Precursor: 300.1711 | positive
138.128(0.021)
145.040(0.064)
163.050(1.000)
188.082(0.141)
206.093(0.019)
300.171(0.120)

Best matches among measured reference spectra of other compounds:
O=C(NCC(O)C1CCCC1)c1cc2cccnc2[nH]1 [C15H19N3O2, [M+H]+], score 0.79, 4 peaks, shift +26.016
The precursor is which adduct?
[M+H]+
Identify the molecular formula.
C17H21N3O2
Product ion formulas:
188.082 C10H10N3O+, 145.040 C8H5N2O+
What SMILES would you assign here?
O=C(c1cccc2[nH]cnc12)N1CCOCC2(CCCC2)C1
Instrument:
Orbitrap ID-X
Which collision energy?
30% (normalized)
